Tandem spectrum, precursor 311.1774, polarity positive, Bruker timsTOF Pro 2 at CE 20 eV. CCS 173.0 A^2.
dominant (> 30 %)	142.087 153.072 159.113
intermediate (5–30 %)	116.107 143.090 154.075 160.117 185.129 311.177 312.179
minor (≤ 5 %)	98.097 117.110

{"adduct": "[M+H]+", "neutral_mass": "310.1693", "formula": "C16H23FN2O3", "rdbe": "6", "groups": "alcohol, methoxy, urea, benzene ring, piperidine, aryl fluoride", "smiles": "COc1cccc(F)c1C(C)NC(=O)N1CCC(CO)CC1"}
